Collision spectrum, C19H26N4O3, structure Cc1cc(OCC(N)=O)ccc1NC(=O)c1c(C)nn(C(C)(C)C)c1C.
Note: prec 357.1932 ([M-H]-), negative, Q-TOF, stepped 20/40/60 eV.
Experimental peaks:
[(242.0925, 100),(299.1675, 42),(357.1948, 24) C19H25N4O3-,(300.1653, 12),(300.1534, 12),(300.0315, 3)]
Collision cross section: 202.1
